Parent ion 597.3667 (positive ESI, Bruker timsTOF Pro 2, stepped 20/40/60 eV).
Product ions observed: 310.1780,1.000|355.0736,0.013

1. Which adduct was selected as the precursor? [2M+Na]+
2. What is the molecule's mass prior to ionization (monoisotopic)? 287.1885
3. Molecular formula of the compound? C18H25NO2
